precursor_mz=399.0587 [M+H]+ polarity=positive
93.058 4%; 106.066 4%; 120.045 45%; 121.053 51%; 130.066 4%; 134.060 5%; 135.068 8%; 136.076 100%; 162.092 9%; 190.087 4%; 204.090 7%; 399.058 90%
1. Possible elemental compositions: C18H6N8O4 (+0.6 ppm), C17H16ClFN2O4S (+2.7 ppm), C10H13F2N6O7P (-9.3 ppm); 248 CHNOPSFCl formulas within 10 ppm
2. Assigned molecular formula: C17H16ClFN2O4S
3. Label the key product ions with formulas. 204.090 C11H12N2O2+, 136.076 C8H10NO+, 120.045 C7H6NO+
4. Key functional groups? lactam; methoxy; sulfonamide; benzene ring; aryl fluoride; aryl chloride
5. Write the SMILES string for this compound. COc1ccccc1N1CCC(NS(=O)(=O)c2cc(Cl)ccc2F)C1=O
6. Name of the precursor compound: 5-chloro-2-fluoro-N-[1-(2-methoxyphenyl)-2-oxopyrrolidin-3-yl]benzene-1-sulfonamide
7. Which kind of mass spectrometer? Bruker timsTOF Pro 2
8. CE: 20/40/60 eV combined
9. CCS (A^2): 187.9
